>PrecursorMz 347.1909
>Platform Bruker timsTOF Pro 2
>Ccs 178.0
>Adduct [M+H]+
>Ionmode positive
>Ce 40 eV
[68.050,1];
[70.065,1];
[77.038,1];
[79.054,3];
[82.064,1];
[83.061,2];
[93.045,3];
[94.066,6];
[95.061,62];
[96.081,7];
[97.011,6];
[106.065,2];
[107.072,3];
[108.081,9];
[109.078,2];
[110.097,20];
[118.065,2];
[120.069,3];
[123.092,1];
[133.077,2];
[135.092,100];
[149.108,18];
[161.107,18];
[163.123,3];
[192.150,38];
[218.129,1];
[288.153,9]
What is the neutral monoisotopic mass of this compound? 346.1827. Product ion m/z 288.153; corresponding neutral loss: C2H5NO. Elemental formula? C18H26N4OS. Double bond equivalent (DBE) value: 8. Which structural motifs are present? amide; tertiary amine; piperidine; thiophene; pyrazole. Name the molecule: N-methyl-N-{[(2R,3S)-1-methyl-2-(1-methyl-1H-pyrazol-4-yl)piperidin-3-yl]methyl}-2-(thiophen-2-yl)acetamide. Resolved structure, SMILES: CN(CC1CCCN(C)C1c1cnn(C)c1)C(=O)Cc1cccs1.
